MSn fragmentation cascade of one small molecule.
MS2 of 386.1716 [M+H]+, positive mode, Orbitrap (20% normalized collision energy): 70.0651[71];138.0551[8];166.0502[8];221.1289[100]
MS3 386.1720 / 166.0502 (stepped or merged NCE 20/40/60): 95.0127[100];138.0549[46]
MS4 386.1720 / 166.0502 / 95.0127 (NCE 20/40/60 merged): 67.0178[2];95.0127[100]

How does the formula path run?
C20H24N3O5+, minus C12H16N2O2 gives C8H8NO3+, minus C3H5NO gives C5H3O2+
- Empirical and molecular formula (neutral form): C20H23N3O5
- Elucidated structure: COc1ccc(NC(=O)C2CCCN2C(=O)C(C)NC(=O)c2ccco2)cc1
